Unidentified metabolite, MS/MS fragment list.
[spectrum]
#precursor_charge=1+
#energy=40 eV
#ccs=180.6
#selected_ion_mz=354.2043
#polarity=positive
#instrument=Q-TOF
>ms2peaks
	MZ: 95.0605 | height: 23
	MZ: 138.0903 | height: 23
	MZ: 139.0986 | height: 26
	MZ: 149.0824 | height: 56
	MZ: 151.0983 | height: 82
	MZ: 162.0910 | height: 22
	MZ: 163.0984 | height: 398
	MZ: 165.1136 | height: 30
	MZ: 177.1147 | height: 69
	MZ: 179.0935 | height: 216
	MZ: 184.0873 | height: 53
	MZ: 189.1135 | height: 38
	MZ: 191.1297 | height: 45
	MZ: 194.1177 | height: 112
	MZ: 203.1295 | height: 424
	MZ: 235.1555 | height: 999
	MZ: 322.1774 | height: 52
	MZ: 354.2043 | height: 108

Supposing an [M+H]+ ion, M works out to 354.2043 - 1.0073 = 353.1970 Da.
Accurate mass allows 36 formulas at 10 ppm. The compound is C18H23N7O (+1.7 ppm, 11 rings plus double bonds).
Explaining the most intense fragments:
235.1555 C12H19N4O+, loss of C6H5N3
203.1295 C11H15N4+, loss of C7H9N3O
179.0935 C8H11N4O+, loss of C10H13N3
163.0984 C8H11N4+, loss of C10H13N3O
151.0983 C7H11N4+, loss of C11H13N3O
Fragment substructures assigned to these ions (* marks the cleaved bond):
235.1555 *CC1CC(OC)CN1c1cc(N(C)C)ncn1
203.1295 *CC1CC(*)CN1c1cc(N(C)C)ncn1
151.0983 *CN(*)c1cc(N(C)C)ncn1
We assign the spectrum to 3-({[(2R,4R)-1-[6-(dimethylamino)pyrimidin-4-yl]-4-methoxypyrrolidin-2-yl]methyl}amino)pyridine-2-carbonitrile, formula C18H23N7O, SMILES COC1CC(CNc2cccnc2C#N)N(c2cc(N(C)C)ncn2)C1.
